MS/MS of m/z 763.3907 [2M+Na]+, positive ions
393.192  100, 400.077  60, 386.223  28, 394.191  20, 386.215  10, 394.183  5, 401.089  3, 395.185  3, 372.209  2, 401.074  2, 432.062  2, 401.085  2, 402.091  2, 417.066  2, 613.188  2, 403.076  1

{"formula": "C20H26N4O3", "rdbe": "10", "instrument": "Bruker timsTOF Pro 2", "collision_energy": "20 eV", "ccs": "285.6"}
